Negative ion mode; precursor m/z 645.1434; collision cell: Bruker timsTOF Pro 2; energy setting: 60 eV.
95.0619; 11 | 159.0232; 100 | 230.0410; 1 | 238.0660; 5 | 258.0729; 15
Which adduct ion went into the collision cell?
[2M-H]-
Which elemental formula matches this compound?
C11H15F2N3O4S
Major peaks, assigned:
159.0232 C5H7N2O2S-, 95.0619 C5H7N2-
What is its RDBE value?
5
Name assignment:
1-[(1-ethyl-1H-pyrazol-4-yl)sulfonyl]-3,3-difluoropiperidine-4-carboxylic acid
Annotated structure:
CCn1cc(S(=O)(=O)N2CCC(C(=O)O)C(F)(F)C2)cn1
